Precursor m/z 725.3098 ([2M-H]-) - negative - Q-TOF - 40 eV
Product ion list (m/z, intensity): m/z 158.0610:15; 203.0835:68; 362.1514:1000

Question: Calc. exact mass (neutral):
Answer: 363.1583
Question: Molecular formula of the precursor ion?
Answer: C42H41N6O6-
Question: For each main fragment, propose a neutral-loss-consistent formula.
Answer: 362.1514 C21H20N3O3-, 203.0835 C11H11N2O2-
Question: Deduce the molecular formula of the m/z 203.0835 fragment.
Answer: C11H11N2O2-
Question: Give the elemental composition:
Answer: C21H21N3O3
Question: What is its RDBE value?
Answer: 13
Question: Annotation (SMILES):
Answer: CCNC(=O)c1ccc(C)c(NC(=O)Cn2ccc(=O)c3ccccc32)c1
